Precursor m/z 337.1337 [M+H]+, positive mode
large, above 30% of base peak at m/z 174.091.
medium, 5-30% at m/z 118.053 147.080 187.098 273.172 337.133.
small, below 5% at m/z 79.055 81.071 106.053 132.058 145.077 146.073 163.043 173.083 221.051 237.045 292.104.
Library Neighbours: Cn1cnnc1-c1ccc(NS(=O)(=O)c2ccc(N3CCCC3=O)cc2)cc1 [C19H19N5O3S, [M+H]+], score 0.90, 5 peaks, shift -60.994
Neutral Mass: 336.1256
Formula: C15H20N4O3S
Precursor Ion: C15H21N4O3S+
Smiles: Cn1cnc(-c2cccc(NS(=O)(=O)CC3CCCCO3)c2)n1
Instrument: Bruker timsTOF Pro 2
Collision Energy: stepped 20/40/60 eV
Ccs: 185.0
